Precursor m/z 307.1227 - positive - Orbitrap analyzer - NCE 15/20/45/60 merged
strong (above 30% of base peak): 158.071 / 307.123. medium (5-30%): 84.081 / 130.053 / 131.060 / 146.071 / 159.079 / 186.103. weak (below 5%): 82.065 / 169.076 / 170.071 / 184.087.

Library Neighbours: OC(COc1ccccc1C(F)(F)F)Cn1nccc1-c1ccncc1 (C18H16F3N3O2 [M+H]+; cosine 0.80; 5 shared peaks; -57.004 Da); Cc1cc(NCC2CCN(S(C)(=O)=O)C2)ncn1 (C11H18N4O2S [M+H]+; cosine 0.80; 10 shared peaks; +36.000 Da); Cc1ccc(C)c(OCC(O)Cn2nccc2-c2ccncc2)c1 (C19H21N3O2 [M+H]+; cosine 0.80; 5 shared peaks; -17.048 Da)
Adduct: [M+H]+
Neutral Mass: 306.1150
Formula: C14H18N4O2S
Rdbe: 8
Smiles: CS(=O)(=O)N1CCC(CNc2ncnc3ccccc23)C1
